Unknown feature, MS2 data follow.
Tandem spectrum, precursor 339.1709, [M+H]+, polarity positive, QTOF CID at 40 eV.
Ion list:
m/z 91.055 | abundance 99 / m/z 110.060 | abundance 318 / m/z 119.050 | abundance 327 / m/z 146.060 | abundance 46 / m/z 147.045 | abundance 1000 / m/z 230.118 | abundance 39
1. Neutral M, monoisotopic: 338.1630
2. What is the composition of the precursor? C20H23N2O3+
3. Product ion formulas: 230.118 C14H16NO2+; 147.045 C9H7O2+; 146.060 C9H8NO+; 119.050 C8H7O+; 110.060 C6H8NO+; 91.055 C7H7+
4. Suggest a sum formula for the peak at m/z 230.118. C14H16NO2+
5. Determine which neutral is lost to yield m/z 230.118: C6H7NO
6. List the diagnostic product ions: 91.055 = benzyl/tropylium
7. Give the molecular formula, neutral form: C20H22N2O3
8. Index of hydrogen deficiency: 11
9. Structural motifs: amide; benzene ring; pyridine; piperidine
10. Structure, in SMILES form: O1Cc2ccc(C(=O)N3CCC(Oc4ccncc4C)CC3)cc2C1
